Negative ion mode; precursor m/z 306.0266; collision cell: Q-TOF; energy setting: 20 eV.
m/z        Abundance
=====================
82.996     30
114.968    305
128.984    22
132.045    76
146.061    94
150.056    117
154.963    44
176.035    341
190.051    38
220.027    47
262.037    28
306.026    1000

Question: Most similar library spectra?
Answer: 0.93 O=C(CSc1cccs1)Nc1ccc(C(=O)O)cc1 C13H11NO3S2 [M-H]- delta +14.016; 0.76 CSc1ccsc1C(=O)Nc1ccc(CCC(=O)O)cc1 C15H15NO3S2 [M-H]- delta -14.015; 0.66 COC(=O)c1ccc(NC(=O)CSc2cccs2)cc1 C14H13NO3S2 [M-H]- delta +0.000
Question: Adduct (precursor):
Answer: [M-H]-
Question: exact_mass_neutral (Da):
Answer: 307.0337
Question: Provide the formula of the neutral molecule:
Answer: C14H13NO3S2
Question: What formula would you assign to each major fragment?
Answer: 176.035 C9H6NO3-, 150.056 C8H8NO2-, 114.968 C4H3S2-
Question: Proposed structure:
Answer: Cc1cc(C(=O)O)ccc1NC(=O)CSc1cccs1
